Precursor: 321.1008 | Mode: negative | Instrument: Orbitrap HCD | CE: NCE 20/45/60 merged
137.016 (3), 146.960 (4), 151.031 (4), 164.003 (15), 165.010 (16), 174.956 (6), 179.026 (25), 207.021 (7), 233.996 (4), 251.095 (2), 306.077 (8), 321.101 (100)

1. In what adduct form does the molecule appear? [M-H]-
2. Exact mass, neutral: 322.1084
3. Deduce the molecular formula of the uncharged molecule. C16H19ClN2O3
4. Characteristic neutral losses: CH3 (a methyl radical) to 306.077
5. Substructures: lactam, ketone, tertiary amine, benzene ring, aryl chloride
6. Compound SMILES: C1(c2ccc(Cl)cc2)C(C(C)=O)=C(O)C(=O)N1CCN(C)C
7. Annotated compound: 4-Acetyl-5-(4-chloro-phenyl)-1-(2-dimethylamino-ethyl)-3-hydroxy-1,5-dihydro-pyrrol-2-one
